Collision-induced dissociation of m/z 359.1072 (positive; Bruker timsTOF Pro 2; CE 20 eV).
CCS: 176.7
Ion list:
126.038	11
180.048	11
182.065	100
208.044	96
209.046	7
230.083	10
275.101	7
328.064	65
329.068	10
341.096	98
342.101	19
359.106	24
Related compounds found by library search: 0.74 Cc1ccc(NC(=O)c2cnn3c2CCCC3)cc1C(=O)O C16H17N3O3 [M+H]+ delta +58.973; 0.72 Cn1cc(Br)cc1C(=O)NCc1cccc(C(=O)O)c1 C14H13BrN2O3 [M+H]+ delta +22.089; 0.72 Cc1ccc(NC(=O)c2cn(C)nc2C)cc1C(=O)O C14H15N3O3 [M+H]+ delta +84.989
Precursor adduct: [M+H]+
Formula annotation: C18H18N2O4S
Identify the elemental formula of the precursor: C18H19N2O4S+
Annotate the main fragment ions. 341.096 C18H17N2O3S+, 208.044 C10H10NO2S+, 182.065 C9H12NOS+
Which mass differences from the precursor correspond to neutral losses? H2O (water) to 341.096
Structure, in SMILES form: CN1C(=O)CC(C(=O)NCc2cccc(C(=O)O)c2)C1c1cccs1
